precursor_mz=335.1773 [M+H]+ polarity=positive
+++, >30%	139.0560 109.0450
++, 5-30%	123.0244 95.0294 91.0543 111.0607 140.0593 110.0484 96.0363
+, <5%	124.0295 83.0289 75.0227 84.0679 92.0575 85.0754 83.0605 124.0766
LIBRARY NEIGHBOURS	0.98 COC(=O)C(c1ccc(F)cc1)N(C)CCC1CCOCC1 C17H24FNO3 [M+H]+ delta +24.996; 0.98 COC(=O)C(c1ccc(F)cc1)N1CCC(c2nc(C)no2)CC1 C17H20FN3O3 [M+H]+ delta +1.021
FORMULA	C18H23FN2O3
FRAGMENTS	139.0560 C8H8FO+, 123.0244 C7H4FO+, 109.0450 C7H6F+, 95.0294 C6H4F+, 91.0543 C7H7+
SMILES	C1CN(C(=O)C2CCC2)CCN1C(C(=O)OC)c1ccc(F)cc1
INSTRUMENT	Bruker timsTOF Pro 2
COLLISION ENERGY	60 eV
CCS	182.8
